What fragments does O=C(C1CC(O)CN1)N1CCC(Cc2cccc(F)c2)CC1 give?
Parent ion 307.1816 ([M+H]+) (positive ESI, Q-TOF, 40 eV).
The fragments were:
194.1346 100 | 86.0611 71 | 68.0509 8 | 135.0612 4 | 109.0456 4 | 222.1297 2
Collision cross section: 179.7
